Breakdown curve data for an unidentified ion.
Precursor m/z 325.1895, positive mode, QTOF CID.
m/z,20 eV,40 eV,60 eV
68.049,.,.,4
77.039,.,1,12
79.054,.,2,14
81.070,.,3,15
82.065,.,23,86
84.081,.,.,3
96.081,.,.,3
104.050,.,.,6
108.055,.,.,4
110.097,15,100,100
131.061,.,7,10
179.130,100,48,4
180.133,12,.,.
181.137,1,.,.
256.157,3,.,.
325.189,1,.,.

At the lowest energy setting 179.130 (C9H15N4+) is the base peak; at the highest, 110.097 (C7H12N+) is.
ADDUCT	[M+H]+
FORMULA	C16H20N8
SMILES	c1ccc(-n2nnnc2CN2CCCCC2Cn2cncn2)cc1
NAME	1-[(1-phenyl-1H-1,2,3,4-tetrazol-5-yl)methyl]-2-[(1H-1,2,4-triazol-1-yl)methyl]piperidine
